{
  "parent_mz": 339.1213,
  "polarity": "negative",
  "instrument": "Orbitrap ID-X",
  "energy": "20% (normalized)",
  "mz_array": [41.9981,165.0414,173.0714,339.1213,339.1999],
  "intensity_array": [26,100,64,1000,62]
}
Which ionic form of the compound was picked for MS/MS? [M-H]-. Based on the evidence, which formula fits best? C16H16N6O3. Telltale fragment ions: 41.9981 = cyanate. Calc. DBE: 12. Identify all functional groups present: amide, methoxy, benzene ring, pyrazole. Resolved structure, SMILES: COc1cccc(-c2cc(C(=O)Nc3cnn(CC(N)=O)c3)[nH]n2)c1.
